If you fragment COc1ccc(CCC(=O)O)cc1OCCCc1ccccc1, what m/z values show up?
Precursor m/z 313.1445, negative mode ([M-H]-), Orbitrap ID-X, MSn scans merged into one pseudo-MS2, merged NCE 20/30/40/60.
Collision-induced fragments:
# >30%
121.029 136.052 313.142
# 5-30%
93.034 134.037 135.045 151.075
# <5%
41.003 149.060 195.065 253.122
